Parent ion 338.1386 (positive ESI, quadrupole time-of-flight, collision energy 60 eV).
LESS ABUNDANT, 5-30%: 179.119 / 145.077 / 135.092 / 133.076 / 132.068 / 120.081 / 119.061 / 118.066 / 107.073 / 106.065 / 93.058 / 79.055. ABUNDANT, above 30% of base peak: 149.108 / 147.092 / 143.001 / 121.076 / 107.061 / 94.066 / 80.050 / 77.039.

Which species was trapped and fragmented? [M+H]+. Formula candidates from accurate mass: C12H21ClFN5O3 (-1.1 ppm), C15H20ClN5O2 (+2.3 ppm), C15H19F4NO3 (+3.6 ppm), C13H24NO7P (+6.8 ppm), C10H17F6N5O (-7.1 ppm); 56 CHNOPSFCl formulas within 10 ppm. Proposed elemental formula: C15H20ClN5O2. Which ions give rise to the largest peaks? 149.108 C9H13N2+, 147.092 C9H11N2+, 121.076 C7H9N2+, 107.061 C6H7N2+, 80.050 C5H6N+. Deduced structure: COCCn1ncc2c1C(NC(=O)c1c(Cl)cnn1C)CCC2. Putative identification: 4-chloro-N-[1-(2-methoxyethyl)-4,5,6,7-tetrahydro-1H-indazol-7-yl]-1-methyl-1H-pyrazole-5-carboxamide.
